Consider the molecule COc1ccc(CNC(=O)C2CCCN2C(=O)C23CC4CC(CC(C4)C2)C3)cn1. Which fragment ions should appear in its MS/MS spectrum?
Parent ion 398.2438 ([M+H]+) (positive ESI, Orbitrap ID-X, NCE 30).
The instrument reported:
TALL (>30%): 135.1170 [C10H15+], 232.1701 [C15H22NO+], 260.1649 [C16H22NO2+]
MEDIUM (5-30%): 122.0602 [C7H8NO+]
SHORT (<5%): 163.1120 [C11H15O+]
